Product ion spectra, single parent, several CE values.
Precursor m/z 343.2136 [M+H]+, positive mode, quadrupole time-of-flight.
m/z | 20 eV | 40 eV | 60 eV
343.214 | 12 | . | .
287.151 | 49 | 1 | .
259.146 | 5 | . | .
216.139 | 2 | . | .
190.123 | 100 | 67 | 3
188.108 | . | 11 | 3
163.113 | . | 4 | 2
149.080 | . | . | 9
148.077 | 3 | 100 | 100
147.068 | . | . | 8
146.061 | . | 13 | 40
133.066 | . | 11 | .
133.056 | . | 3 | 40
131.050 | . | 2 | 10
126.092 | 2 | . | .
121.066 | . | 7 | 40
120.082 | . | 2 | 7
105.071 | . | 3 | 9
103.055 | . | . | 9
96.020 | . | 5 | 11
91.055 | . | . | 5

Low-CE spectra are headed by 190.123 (C12H16NO+); high-CE spectra are headed by 148.077 (C9H10NO+).
{"fragments": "287.151 C15H19N4O2+, 190.123 C12H16NO+, 188.108 C12H14NO+, 148.077 C9H10NO+, 146.061 C9H8NO+, 133.066 C9H9O+, 131.050 C9H7O+, 121.066 C8H9O+", "formula": "C19H26N4O2", "smiles": "CC(C)(C)n1cc(C(=O)N2CCc3cc(OCCC)ccc3C2)nn1", "name": "2-(1-tert-butyl-1H-1,2,3-triazole-4-carbonyl)-6-propoxy-1,2,3,4-tetrahydroisoquinoline"}
